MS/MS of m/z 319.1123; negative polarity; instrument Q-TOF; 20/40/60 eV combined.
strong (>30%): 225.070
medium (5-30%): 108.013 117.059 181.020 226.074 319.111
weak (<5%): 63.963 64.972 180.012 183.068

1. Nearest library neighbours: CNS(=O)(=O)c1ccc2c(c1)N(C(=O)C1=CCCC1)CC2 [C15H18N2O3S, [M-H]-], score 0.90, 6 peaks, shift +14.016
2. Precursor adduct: [M-H]-
3. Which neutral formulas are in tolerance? C16H20N2O3S (+0.4 ppm), C12H20N2O8 (-7.5 ppm), C13H21ClF4O2 (+9.2 ppm); 56 CHNOPSFCl formulas within 10 ppm
4. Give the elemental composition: C16H20N2O3S
5. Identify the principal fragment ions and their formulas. 225.070 C10H13N2O2S-, 183.068 C12H9NO-, 181.020 C8H7NO2S-, 117.059 C8H7N-, 108.013 C2H6NO2S-
6. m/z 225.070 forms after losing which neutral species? C6H6O
7. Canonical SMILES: CCNS(=O)(=O)c1ccc2c(c1)N(C(=O)C1=CCCC1)CC2
